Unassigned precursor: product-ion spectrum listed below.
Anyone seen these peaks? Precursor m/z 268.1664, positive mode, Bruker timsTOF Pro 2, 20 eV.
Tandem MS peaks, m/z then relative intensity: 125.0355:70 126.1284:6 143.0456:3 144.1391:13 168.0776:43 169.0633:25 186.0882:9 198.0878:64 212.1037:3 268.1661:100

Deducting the [M+H]+ adduct from the precursor gives 268.1664 - 1.0073 = 267.1591 Da.
11 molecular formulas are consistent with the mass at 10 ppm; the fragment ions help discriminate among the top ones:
C13H21N3O3 +3.1 ppm, 100%
C11H23F2N3S +3.9 ppm, 54%
C8H22ClN7O +6.3 ppm, 89%
C7H22N7O2P +7.0 ppm, 38%
C13H24ClF2N +9.7 ppm, 35%
On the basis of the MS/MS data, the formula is C13H21N3O3 (+3.1 ppm; 5 rings and double bonds).
Fragment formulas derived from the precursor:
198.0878 C8H12N3O3+, loss of C5H10
186.0882 C7H12N3O3+, loss of C6H10
168.0776 C7H10N3O2+, loss of C6H12O
144.1391 C8H18NO+, loss of C5H4N2O2
125.0355 C5H5N2O2+, loss of C8H17NO
Substructures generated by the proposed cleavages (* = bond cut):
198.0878 *CN(CCO*)C(=O)c1cc(O)n(C)n1
186.0882 *OCCN(*)C(=O)c1cc(O)n(C)n1
144.1391 *N1CCOC(C(C)(C)C)C1
125.0355 *C(=O)c1cc(O)n(C)n1
With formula C13H21N3O3, the structure that explains the spectrum is Cn1nc(C(=O)N2CCOC(C(C)(C)C)C2)cc1O.
